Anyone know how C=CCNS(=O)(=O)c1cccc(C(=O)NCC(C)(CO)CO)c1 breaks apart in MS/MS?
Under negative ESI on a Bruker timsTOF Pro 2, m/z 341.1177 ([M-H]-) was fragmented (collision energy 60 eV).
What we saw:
120.0119	100	C3H6NO2S-
63.9628	49	O2S-
64.9702	39	HO2S-
120.0451	34	C7H6NO-
141.0008	14	C6H5O2S-
156.0141	9	C6H6NO2S-
174.0911	7	C11H12NO-
196.0443	6	C9H10NO2S-
196.0485	5
105.0351	5	C7H5O-
93.0335	5
132.0811	3
